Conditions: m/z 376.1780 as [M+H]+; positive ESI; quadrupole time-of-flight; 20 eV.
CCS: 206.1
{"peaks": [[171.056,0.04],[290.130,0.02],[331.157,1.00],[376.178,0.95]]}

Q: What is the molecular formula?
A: C21H21N5O2
Q: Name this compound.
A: N-[2-(carbamoylmethyl)-1,2,3,4-tetrahydroisoquinolin-7-yl]-1-phenyl-1H-pyrazole-3-carboxamide
Q: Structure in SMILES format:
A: NC(=O)CN1CCc2ccc(NC(=O)c3ccn(-c4ccccc4)n3)cc2C1
